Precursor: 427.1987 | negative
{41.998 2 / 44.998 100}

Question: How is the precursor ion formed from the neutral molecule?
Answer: [M+HCOO]-
Question: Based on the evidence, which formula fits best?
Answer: C21H26N4O3
Question: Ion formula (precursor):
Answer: C22H27N4O5-
Question: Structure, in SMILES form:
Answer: NC(=O)NCC1CCCN(C(=O)NCc2ccccc2Oc2ccccc2)C1
Question: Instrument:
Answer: Orbitrap ID-X
Question: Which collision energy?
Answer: NCE 60%
